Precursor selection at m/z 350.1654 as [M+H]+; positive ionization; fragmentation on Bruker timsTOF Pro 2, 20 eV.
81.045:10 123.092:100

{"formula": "C16H23N5O2S", "precursor_ion": "C16H24N5O2S+", "fragments": "123.092 C7H11N2+, 81.045 C4H5N2+", "smiles": "CC(C)n1cc(CN2CCN(S(=O)(=O)c3cccnc3)CC2)cn1"}
